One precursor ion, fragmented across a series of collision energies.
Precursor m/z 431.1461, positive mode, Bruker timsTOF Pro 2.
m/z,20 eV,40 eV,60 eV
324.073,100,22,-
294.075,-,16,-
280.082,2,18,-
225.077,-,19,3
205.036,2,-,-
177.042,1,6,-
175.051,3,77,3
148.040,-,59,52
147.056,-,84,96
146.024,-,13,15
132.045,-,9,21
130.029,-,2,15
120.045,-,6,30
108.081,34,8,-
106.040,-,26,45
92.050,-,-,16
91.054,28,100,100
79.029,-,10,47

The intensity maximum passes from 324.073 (C15H10N5O4+) at low energy to 91.054 (C7H7+) at high energy.
adduct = [M+H]+
fragments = 324.073 C15H10N5O4+; 280.082 C14H10N5O2+; 175.051 C9H7N2O2+; 148.040 C8H6NO2+; 147.056 C8H7N2O+; 146.024 C8H4NO2+; 132.045 C8H6NO+; 130.029 C8H4NO+
formula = C22H18N6O4
smiles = O=C(Cn1c(-c2ncccn2)noc1=O)Nc1ccccc1C(=O)NCc1ccccc1
